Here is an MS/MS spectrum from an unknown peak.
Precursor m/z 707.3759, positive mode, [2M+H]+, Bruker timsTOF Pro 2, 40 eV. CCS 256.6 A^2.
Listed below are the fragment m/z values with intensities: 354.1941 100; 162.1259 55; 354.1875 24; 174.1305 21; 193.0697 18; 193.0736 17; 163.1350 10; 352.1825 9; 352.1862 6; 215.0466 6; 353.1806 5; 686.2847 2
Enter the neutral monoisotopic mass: 353.1852. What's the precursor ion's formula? C38H47N10O4+. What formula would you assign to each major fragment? 354.1941 C19H24N5O2+, 193.0736 C8H9N4O2+, 162.1259 C11H16N+. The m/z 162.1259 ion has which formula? C11H16N+. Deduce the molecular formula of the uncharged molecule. C19H23N5O2. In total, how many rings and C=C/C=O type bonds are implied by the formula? 11. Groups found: tertiary amine, benzene ring, imidazole, pyrimidine. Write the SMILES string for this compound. Cn1c(=O)c2nc(CN3CCCc4ccccc4CC3)[nH]c2n(C)c1=O.
